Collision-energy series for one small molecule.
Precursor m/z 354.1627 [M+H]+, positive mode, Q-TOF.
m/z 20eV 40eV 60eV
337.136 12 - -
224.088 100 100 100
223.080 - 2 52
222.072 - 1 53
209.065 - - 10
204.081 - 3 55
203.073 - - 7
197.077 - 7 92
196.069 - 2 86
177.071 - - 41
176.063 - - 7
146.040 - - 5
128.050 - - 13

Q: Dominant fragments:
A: 337.136 C20H18FN2O2+, 224.088 C15H11FN+, 223.080 C15H10FN+, 222.072 C15H9FN+, 209.065 C14H8FN+, 204.081 C15H10N+, 128.050 C9H6N+
Q: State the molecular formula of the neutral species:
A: C20H20FN3O2
Q: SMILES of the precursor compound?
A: NC(=O)CCNC(=O)CCc1c(-c2ccccc2)[nH]c2ccc(F)cc12
Q: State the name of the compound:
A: N-(2-carbamoylethyl)-3-(5-fluoro-2-phenyl-1H-indol-3-yl)propanamide
